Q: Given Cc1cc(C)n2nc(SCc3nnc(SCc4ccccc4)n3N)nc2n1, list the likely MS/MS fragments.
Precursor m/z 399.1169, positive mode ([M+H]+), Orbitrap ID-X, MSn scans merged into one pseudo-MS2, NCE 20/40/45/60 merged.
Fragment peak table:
(41.0386, 23) (51.0229, 45) (63.0228, 53) (65.0385, 446) (67.0289, 70) (91.0540, 1000)(C7H7+) (125.0707, 39) (134.0711, 21) (149.0819, 101)(C7H9N4+) (181.0541, 62)(C7H9N4S+) (271.1010, 59) (399.1166, 257)(C17H19N8S2+)
